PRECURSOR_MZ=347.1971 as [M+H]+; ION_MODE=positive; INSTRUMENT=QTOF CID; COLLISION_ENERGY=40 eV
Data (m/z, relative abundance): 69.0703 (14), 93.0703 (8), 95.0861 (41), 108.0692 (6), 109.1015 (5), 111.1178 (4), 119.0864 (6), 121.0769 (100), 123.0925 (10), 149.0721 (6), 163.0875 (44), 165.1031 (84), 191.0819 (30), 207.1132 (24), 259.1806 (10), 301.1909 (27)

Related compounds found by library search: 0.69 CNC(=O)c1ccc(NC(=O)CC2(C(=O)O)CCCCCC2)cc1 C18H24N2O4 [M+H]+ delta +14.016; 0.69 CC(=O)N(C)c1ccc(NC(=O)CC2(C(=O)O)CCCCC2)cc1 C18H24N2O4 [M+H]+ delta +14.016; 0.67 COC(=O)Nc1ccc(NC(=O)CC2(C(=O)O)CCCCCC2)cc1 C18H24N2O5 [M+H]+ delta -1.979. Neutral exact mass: 346.1893. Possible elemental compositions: C14H29F3N2O2S (-1.0 ppm), C19H26N2O4 (+1.6 ppm), C10H25F3N8S (+6.7 ppm), C16H30N2O4S (-8.1 ppm), C15H22N8O2 (+9.4 ppm); 39 CHNOPSFCl formulas within 10 ppm. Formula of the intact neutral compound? C19H26N2O4. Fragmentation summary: 165.1031 C9H13N2O+, 163.0875 C9H11N2O+, 121.0769 C7H9N2+. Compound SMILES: c1cc(NC(=O)CC2(C(=O)O)CCCCCC2)ccc1N(C)C(C)=O. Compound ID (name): 1-({[4-(N-methylacetamido)phenyl]carbamoyl}methyl)cycloheptane-1-carboxylic acid.
